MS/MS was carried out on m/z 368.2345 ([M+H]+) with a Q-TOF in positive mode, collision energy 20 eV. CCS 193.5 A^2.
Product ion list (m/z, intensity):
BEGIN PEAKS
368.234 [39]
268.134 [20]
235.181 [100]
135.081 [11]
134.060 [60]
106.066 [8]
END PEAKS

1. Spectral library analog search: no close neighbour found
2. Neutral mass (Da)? 367.2260
3. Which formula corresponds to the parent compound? C22H29N3O2
4. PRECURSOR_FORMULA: C22H30N3O2+
5. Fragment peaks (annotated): 235.181 C14H23N2O+, 135.081 C9H11O+, 134.060 C8H8NO+, 106.066 C7H8N+
6. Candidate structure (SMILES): CCOc1ccccc1CN1CCN(C(=O)c2cc[nH]c2C2CC2)C(C)C1
